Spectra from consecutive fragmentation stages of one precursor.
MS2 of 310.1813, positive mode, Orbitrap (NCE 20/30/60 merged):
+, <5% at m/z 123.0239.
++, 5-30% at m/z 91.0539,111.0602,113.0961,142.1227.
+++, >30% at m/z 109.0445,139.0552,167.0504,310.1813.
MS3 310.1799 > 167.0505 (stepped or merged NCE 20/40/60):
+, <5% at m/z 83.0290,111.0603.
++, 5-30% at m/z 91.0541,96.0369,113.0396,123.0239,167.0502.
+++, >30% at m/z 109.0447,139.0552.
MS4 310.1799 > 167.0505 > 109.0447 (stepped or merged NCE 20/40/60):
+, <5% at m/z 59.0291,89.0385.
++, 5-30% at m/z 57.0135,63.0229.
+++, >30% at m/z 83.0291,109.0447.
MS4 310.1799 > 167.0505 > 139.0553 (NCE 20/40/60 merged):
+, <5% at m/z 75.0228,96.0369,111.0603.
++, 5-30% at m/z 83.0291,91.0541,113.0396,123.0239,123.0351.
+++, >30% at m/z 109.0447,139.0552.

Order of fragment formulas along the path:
C17H25FNO3+ -(C8H17NO)-> C9H8FO2+ -(C2H2O2)-> C7H6F+
C17H25FNO3+ -(C8H17NO)-> C9H8FO2+ -(CO)-> C8H8FO+
Question: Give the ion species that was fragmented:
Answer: [M+H]+
Question: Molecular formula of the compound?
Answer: C17H24FNO3
Question: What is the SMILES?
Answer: COC(=O)C(c1ccc(F)cc1)N(C)CCC1CCOCC1
